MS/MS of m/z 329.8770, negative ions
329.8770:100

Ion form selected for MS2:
[M-H]-
Composition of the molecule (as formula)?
C10H7Br2NO2
Which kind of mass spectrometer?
Orbitrap ID-X
CE:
NCE 20%
